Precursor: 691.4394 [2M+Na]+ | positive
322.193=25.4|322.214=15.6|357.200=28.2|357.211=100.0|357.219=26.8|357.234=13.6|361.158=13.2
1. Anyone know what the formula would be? C19H30N2O3
2. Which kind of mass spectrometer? Bruker timsTOF Pro 2
3. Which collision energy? 20 eV
4. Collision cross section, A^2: 265.7
